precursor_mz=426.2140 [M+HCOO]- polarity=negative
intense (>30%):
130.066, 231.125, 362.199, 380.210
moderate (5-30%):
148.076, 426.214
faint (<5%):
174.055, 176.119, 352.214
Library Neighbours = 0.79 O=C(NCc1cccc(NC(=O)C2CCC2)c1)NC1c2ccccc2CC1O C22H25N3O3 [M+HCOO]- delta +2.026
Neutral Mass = 381.2165
Candidate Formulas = C21H27N5O2 (-1.8 ppm), C15H32ClN5O4 (+4.0 ppm), C13H28FN7O5 (+5.8 ppm); 34 CHNOPSFCl formulas within 10 ppm
Formula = C21H27N5O2
Smiles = CN1CCN(c2ncccc2CNC(=O)NC2c3ccccc3CC2O)CC1
Instrument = Bruker timsTOF Pro 2
Collision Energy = 20/40/60 eV combined
Ccs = 209.0
